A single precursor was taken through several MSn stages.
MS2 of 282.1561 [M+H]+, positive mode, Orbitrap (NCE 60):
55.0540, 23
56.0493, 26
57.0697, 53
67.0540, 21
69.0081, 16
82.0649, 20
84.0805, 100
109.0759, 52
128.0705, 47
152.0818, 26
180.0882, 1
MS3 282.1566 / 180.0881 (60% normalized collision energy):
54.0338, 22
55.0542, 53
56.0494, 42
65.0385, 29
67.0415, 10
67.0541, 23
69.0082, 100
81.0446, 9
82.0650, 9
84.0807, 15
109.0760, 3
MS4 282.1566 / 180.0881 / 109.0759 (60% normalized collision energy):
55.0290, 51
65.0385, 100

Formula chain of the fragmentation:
C12H20N5O3+, minus C5H10O2 gives C7H10N5O+
1. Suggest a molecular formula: C12H19N5O3
2. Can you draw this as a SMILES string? CC(C)(C)n1nnc(C(=O)N2CCCCC2C(=O)O)n1
